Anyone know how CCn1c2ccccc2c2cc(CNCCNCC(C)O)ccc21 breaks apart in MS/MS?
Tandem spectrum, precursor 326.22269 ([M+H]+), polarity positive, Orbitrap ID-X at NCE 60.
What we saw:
180.08066, 20 C13H10N+
193.08853, 9 C14H11N+
208.11195, 100 C15H14N+
